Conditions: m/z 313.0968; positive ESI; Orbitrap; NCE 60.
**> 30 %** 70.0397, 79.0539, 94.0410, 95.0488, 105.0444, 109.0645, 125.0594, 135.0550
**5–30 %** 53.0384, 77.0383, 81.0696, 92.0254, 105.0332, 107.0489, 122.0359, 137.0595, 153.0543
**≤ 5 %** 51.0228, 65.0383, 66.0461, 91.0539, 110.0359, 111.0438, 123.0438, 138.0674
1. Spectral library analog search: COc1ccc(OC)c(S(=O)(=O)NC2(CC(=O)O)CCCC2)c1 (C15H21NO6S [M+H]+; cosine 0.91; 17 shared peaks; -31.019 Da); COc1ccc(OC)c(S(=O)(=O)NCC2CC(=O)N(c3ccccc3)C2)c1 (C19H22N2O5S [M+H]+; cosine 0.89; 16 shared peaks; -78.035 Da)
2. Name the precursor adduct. [M+H]+
3. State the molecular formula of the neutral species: C12H16N4O4S
4. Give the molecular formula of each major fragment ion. 125.0594 C7H9O2+, 109.0645 C7H9O+, 105.0332 C7H5O+, 95.0488 C6H7O+, 81.0696 C6H9+, 79.0539 C6H7+, 77.0383 C6H5+, 70.0397 C2H4N3+
5. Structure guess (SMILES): c1c(S(=O)(=O)NCCn2cncn2)ccc(OC)c1OC
